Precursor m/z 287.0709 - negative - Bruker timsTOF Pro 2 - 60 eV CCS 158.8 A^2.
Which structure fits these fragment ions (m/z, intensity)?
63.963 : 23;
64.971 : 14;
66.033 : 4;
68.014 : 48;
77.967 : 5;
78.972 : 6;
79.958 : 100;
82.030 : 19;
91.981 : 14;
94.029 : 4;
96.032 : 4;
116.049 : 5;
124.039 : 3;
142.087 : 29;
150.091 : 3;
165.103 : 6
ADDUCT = [M-H]-
FORMULA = C11H16N2O5S
SMILES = O=C(O)CC1CCCCN1S(=O)(=O)Cc1ccon1
